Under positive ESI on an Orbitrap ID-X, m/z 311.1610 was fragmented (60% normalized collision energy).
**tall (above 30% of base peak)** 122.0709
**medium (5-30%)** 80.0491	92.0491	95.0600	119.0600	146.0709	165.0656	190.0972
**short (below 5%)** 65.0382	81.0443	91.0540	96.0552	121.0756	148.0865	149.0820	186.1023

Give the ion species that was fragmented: [M+H]+
Which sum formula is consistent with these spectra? C16H18N6O
2D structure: O=C(c1cc2c(nn1)CCC2)N1CCN(c2ncccn2)CC1
